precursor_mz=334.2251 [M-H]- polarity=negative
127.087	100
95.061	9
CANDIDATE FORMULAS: C17H29N5O2 (+0.7 ppm), C14H30FN5O3 (-2.7 ppm), C12H30ClN9 (+3.3 ppm), C15H34N3O3P (-4.2 ppm), C16H33NO6 (+4.7 ppm); 10 CHNOPSFCl formulas within 10 ppm
FORMULA: C17H29N5O2
PRECURSOR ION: C17H28N5O2-
GROUPS: amide; urea; piperidine; pyrazole
SMILES: CCc1cc(CNC(=O)C2CCCN(C(=O)NCC(C)C)C2)[nH]n1
INSTRUMENT: Bruker timsTOF Pro 2
COLLISION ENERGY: 40 eV
CCS: 198.2
